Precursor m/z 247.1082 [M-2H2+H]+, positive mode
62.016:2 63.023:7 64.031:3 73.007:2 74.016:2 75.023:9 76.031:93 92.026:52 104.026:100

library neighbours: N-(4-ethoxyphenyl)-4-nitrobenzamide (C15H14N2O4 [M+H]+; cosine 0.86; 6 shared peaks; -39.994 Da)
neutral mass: 250.1317
formula: C13H18N2O3
smiles: COc1cccc(CC(=O)NCC(=O)N(C)C)c1
instrument: Bruker timsTOF Pro 2
collision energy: 60 eV
ccs: 156.9
